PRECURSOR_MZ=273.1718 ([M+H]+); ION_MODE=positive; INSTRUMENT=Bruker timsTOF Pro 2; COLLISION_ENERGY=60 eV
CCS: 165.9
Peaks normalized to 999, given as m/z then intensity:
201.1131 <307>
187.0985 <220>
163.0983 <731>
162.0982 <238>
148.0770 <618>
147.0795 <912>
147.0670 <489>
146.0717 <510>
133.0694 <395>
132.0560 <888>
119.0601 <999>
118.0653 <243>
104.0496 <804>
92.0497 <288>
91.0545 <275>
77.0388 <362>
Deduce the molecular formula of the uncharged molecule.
C15H20N4O
Output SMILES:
Cc1nn(C)c2nccc(NC3CCOC3C3CC3)c12
